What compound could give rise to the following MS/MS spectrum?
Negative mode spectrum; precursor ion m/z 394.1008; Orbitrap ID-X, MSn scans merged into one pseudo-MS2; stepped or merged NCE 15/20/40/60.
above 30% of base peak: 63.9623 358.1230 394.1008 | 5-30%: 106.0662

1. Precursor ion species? [M+Cl]-
2. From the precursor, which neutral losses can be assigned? ClH (hydrogen chloride) to 358.1230
3. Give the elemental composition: C18H21N3O3S
4. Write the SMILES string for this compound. CN(c1ccccc1)c1ccc(C(=O)NC2CCS(=O)(=O)CC2)cn1
